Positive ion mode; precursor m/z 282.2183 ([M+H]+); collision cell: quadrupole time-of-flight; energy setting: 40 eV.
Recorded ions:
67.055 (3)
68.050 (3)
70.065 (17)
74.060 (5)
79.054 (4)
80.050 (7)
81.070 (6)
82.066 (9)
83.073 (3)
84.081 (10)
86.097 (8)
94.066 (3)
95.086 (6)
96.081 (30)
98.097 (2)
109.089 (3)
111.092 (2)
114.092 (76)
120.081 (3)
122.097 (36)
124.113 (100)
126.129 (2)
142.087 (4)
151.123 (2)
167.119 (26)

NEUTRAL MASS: 281.2103
DIAGNOSTIC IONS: 84.081 = tetrahydropyridinium (piperidine type)
FORMULA: C15H27N3O2
SMILES: O=C(CN(CCO)C1CC1)NC1CCN(C2CC2)CC1
